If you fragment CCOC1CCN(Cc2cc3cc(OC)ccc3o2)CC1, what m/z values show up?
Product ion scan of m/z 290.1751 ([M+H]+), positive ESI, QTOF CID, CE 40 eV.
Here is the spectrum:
118.042 = 14 / 146.037 = 14 / 161.060 = 100
